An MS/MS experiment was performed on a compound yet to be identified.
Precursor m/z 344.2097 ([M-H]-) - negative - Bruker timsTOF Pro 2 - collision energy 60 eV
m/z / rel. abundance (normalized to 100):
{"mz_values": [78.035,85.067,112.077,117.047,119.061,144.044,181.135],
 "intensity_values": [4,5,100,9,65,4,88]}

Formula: C18H27N5O2
Smiles: C1CCC(C(=O)NCC2CC2)CN1C(=O)NC1CCCc2cn[nH]c21
